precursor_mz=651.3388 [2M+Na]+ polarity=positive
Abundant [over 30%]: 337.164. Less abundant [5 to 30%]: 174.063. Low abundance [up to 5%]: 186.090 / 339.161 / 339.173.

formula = C17H22N4O2
precursor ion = C34H44N8NaO4+
smiles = COc1cccc2c1CCN(C(=O)Nc1ccn(C(C)C)n1)C2
name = 5-methoxy-N-[1-(propan-2-yl)-1H-pyrazol-3-yl]-1,2,3,4-tetrahydroisoquinoline-2-carboxamide
instrument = Bruker timsTOF Pro 2
collision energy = 40 eV
ccs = 262.3
